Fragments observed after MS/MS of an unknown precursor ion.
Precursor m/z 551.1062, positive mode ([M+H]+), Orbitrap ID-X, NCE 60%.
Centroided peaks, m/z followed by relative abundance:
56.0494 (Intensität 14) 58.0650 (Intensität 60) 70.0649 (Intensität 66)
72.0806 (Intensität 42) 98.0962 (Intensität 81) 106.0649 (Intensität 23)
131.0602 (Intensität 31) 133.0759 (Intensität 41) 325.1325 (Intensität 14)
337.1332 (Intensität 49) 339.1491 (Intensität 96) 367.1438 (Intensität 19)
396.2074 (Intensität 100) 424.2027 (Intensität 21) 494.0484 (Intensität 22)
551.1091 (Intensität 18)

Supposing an [M+H]+ ion, M works out to 551.1062 - 1.0073 = 550.0989 Da.
Allowing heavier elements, C25H23IN6O fits at +2.0 ppm (RDBE 17).
Fragment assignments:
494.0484 C22H17IN5O+, loss of C3H7N
424.2027 C25H24N6O+, loss of an iodine radical (I)
396.2074 C24H24N6+, loss of CIO
367.1438 C22H17N5O+, loss of C3H7IN
72.0806 C4H10N+, loss of C21H14IN5O
70.0649 C4H8N+, loss of C21H16IN5O
58.0650 C3H8N+, loss of C22H16IN5O
56.0494 C3H6N+, loss of C22H18IN5O
Everything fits CN1CCN(c2ccc3nc(-c4ccc5nc(-c6ccc(O)c(I)c6)[nH]c5c4)[nH]c3c2)CC1, a C25H23IN6O molecule.
